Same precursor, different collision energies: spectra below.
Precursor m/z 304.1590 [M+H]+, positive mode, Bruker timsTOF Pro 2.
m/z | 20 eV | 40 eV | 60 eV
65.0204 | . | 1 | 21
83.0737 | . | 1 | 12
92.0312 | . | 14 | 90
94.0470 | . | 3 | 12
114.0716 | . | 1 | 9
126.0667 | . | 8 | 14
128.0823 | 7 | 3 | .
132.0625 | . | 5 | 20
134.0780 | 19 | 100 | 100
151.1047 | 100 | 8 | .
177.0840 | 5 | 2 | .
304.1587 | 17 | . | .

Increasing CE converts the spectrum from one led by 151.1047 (C6H13F2N2+) to one led by 134.0780 (C6H10F2N+).
Question: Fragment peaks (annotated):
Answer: 151.1047 C6H13F2N2+, 134.0780 C6H10F2N+, 132.0625 C6H8F2N+, 126.0667 C5H8N3O+, 94.0470 C3H6F2N+, 92.0312 C3H4F2N+, 83.0737 C5H9N+, 65.0204 C2H3F2+
Question: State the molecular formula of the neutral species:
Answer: C12H19F2N5O2
Question: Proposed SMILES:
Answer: COc1nn(C)cc1NC(=O)NC1CCN(CC(F)F)C1
